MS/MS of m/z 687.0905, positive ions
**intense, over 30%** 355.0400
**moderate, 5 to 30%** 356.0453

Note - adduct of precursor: [2M+Na]+
Elemental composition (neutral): C12H16N2O5S2
Instrument: Bruker timsTOF Pro 2
CE: 20 eV
CCS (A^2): 237.0
